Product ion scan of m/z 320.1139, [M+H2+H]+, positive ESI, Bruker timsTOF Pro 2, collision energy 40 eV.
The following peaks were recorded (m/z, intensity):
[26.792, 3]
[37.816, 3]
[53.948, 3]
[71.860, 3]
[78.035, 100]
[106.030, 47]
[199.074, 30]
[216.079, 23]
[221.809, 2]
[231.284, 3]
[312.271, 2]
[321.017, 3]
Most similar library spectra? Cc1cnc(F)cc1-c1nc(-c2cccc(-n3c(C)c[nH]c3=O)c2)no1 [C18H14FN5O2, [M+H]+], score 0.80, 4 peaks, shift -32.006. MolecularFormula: C16H15NO6. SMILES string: Cc1cc(CNC(=O)C2COc3ccccc3O2)oc1C(=O)O.
